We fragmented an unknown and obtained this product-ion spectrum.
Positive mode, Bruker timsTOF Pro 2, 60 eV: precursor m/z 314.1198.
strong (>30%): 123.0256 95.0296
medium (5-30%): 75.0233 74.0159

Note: [M+H]+ assumed; M = 314.1198 - 1.0073 = 313.1125 Da.
Accurate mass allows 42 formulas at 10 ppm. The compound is C18H16FNO3 (+3.5 ppm, 11 rings plus double bonds).
Candidate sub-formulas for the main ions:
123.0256 C7H4FO+, loss of C11H13NO2
95.0296 C6H4F+, loss of C12H13NO3
75.0233 C6H3+, loss of C12H14FNO3
These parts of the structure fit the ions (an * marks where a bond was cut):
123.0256 *C(=O)c1ccc(F)cc1
95.0296 *c1ccc(F)cc1
Solution: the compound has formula C18H16FNO3 and SMILES COC(=O)C1CCN(C(=O)c2ccc(F)cc2)c2ccccc21.
